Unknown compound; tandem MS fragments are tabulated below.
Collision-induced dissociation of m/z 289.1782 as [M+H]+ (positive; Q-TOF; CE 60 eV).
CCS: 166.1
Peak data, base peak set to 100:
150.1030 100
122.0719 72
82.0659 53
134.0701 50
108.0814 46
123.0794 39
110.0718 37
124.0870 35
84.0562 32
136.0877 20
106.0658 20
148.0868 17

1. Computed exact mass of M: 288.1699
2. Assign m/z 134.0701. C7H8N3+
3. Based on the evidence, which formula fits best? C14H20N6O
4. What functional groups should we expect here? aniline nitrogen; piperidine; pyrimidine
5. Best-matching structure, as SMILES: CCOc1cc(N2CCC(c3nncn3C)CC2)ncn1
6. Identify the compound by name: 4-ethoxy-6-[4-(4-methyl-4H-1,2,4-triazol-3-yl)piperidin-1-yl]pyrimidine
